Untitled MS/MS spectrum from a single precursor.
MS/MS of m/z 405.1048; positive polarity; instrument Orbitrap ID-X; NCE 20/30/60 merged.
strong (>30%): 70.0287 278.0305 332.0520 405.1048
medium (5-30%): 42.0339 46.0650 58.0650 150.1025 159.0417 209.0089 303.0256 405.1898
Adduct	[M+H]+
Fragments	332.0520 C12H10ClF3N5O+, 209.0089 C7H5ClF3N2+, 70.0287 C3H4NO+
Formula	C15H16ClF3N6O2
Rdbe	9
Smiles	CN(C)C(=O)Cn1nc2n(c1=O)CCN(c1ncc(C(F)(F)F)cc1Cl)C2
